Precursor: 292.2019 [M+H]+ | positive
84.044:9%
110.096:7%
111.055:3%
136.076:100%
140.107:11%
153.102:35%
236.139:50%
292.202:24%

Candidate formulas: C16H25N3O2 (-0.2 ppm), C9H25N9S (-2.5 ppm), C11H26ClN7 (+2.8 ppm), C13H26FN3O3 (-4.1 ppm)
Molecular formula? C16H25N3O2
What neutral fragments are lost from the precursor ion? C4H8 (butene) to 236.139
Any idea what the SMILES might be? CC(C)n1cccc1C(=O)NC1CC(=O)N(C(C)(C)C)C1
Instrument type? Orbitrap ID-X
Which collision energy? 15% (normalized)
